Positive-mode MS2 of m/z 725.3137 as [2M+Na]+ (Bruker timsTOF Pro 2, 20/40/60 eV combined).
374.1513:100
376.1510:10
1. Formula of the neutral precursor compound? C17H25N3O3S
